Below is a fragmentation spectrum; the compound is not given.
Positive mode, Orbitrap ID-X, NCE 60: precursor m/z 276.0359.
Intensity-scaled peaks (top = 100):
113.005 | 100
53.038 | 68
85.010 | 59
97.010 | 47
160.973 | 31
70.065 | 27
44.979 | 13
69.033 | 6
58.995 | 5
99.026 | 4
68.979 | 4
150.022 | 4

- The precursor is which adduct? [M+H]+
- Monoisotopic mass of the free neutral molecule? 275.0286
- What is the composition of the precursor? C10H14NO4S2+
- What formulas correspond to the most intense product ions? 160.973 C5H5O2S2+; 150.022 C4H8NO3S+; 99.026 C5H7S+; 97.010 C5H5S+; 85.010 C4H5S+; 70.065 C4H8N+; 69.033 C4H5O+; 53.038 C4H5+
- How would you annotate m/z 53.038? C4H5+
- What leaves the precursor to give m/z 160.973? C5H9NO2
- Substructure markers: 70.065 = pyrrolinium (proline/pyrrolidine immonium)
- Which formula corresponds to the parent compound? C10H13NO4S2
- how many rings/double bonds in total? 5
- Please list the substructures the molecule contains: carboxylic acid, sulfonamide, pyrrolidine, thiophene
- What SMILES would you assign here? Cc1ccc(S(=O)(=O)N2CCCC2C(=O)O)s1
- Name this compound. 1-[(5-methylthiophen-2-yl)sulfonyl]pyrrolidine-2-carboxylic acid
